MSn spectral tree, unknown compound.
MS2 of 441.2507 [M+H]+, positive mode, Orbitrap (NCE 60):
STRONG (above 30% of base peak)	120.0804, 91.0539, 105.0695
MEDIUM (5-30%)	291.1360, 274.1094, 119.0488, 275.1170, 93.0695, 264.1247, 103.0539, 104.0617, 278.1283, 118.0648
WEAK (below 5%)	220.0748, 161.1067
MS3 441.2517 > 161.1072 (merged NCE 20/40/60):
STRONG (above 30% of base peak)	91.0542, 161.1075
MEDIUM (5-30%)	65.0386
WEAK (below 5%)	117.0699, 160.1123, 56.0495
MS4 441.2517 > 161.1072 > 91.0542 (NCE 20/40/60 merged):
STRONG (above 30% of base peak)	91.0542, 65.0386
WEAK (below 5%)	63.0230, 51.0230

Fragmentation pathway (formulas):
C25H29N8+ -(C15H16N6)-> C10H13N2+ -(C3H6N2)-> C7H7+
formula: C25H28N8
smiles: NCc1cccc(CNc2ncnc3c(N4CCN(Cc5ccccc5)CC4)ncnc23)c1
